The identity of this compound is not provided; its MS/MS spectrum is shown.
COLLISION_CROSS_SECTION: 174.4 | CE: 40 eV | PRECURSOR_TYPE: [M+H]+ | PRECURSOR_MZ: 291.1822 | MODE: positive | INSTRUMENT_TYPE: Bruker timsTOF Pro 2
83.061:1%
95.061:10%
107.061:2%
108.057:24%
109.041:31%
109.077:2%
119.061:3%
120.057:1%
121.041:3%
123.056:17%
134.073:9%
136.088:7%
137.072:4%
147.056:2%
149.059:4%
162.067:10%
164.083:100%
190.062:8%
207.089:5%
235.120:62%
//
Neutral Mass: 290.1743
Precursor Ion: C15H23N4O2+
Fragments: 235.120 C11H15N4O2+, 164.083 C8H10N3O+, 162.067 C8H8N3O+, 134.073 C7H8N3+, 123.056 C6H7N2O+
Neutral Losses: C4H8 (butene) to 235.120
Formula: C15H22N4O2
Rdbe: 7
Groups: amide; pyrazole
Smiles: CCN(C(=O)c1oc(-c2cnn(C)c2)nc1C)C(C)(C)C
